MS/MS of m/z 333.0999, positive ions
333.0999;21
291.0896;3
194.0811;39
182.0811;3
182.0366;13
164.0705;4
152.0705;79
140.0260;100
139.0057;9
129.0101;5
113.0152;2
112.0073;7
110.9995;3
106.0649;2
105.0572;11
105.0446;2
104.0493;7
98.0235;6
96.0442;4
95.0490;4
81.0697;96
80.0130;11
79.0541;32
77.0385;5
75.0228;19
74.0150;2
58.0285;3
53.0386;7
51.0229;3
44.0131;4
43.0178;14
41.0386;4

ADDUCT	[M+H]+
FORMULA	C17H17ClN2O3
FRAGMENTS	152.0705 C8H10NO2+; 140.0260 C7H7ClN+; 81.0697 C6H9+
SMILES	c1(Cl)cccc(N(CN2C(=O)C3CC=CCC3C2=O)C(C)=O)c1
INSTRUMENT	Orbitrap ID-X, MSn scans merged into one pseudo-MS2
COLLISION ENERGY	merged NCE 15/20/40/60
